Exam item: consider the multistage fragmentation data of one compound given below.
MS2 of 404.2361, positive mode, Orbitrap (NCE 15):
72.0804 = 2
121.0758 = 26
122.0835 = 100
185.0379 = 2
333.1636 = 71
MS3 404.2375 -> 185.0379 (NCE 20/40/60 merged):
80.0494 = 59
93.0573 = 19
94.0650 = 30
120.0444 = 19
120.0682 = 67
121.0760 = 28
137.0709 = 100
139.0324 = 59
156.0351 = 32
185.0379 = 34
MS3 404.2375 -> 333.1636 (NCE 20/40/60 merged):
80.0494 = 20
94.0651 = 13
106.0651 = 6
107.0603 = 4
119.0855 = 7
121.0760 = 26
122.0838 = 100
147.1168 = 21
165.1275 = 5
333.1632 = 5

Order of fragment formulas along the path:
C22H34N3O2S+ -(C15H25N)-> C7H9N2O2S+
C22H34N3O2S+ -(C4H9N)-> C18H25N2O2S+
Q: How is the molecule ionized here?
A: [M+H]+
Q: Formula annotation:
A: C22H33N3O2S
Q: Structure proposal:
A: Cc1c(C)c(C)c(S(=O)(=O)NCC(c2cccn2C)N2CCCC2)c(C)c1C
